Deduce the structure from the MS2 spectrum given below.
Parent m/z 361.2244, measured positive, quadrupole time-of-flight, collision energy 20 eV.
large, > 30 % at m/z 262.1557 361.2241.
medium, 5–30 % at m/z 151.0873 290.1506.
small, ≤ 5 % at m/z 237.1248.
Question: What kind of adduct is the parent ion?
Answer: [M+H]+
Question: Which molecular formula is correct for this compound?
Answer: C19H28N4O3
Question: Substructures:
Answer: amide; pyrrolidine; pyrazole
Question: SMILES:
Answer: CC(C)c1cc(C(=O)N2C(C(=O)N3CCCC3)CC3OCCC32)n(C)n1
